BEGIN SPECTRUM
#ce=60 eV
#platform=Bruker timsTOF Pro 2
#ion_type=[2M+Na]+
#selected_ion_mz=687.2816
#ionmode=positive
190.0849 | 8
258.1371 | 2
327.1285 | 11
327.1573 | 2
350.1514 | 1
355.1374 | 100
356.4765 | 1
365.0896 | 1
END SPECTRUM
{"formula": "C14H19F3N4O2"}
